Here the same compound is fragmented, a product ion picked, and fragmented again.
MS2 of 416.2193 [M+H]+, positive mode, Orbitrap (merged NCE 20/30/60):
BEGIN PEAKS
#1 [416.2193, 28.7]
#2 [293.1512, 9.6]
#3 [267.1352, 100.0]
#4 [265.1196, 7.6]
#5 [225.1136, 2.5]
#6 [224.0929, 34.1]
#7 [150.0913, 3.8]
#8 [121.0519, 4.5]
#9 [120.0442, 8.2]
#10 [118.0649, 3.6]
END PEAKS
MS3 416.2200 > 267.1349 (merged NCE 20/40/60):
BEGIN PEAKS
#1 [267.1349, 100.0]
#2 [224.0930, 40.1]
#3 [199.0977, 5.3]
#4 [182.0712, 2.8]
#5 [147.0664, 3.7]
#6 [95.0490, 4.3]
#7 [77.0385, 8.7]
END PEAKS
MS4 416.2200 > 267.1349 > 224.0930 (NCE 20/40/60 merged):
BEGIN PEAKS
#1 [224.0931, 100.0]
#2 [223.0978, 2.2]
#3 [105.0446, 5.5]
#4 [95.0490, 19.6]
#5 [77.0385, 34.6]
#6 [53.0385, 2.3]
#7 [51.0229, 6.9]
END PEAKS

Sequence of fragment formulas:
C23H26N7O+ -(C9H11NO)-> C14H15N6+ -(C2H5N)-> C12H10N5+
Assigned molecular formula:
C23H25N7O
Which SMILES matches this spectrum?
COc1ccccc1N1CCN(c2nc(Nc3ccccc3)c3cnn(C)c3n2)CC1
